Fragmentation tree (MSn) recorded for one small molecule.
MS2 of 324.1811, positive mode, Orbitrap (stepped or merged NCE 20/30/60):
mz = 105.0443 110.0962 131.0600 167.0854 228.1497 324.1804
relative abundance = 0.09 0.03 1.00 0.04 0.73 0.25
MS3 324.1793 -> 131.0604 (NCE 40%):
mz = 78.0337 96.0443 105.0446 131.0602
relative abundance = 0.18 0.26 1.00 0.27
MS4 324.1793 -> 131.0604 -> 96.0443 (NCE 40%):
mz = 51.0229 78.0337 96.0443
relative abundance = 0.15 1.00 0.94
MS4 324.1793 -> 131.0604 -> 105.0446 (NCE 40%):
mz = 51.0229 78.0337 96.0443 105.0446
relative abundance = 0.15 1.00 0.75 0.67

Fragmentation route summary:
C18H22N5O+ -(C10H15N3O)-> C8H7N2+ -(C2H2)-> C6H5N2+
adduct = [M+H]+
formula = C18H21N5O
smiles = c1ccn2cc(CN3CCC(COc4cnccn4)CC3)nc2c1
name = 2-{[1-({imidazo[1,2-a]pyridin-2-yl}methyl)piperidin-4-yl]methoxy}pyrazine
